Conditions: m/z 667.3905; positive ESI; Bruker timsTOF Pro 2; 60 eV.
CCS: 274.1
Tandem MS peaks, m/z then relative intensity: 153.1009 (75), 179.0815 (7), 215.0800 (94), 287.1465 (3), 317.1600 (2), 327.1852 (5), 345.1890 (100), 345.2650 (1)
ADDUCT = [2M+Na]+
NEUTRAL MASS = 322.2005
FORMULA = C16H26N4O3
GROUPS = alcohol, tertiary amine, urea, pyridine, pyrrolidine
SMILES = CC(C)COc1ccc(NC(=O)NCC2(O)CCN(C)C2)cn1
